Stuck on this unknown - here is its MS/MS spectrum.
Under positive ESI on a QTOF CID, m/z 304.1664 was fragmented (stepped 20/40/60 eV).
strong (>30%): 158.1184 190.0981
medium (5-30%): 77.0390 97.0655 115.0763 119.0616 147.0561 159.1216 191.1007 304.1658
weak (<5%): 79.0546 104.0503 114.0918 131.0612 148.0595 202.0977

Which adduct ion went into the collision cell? [M+H]+. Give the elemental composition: C16H21N3O3. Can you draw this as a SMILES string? CN(Cc1nc(-c2ccccc2)no1)C1(CO)CCOCC1.
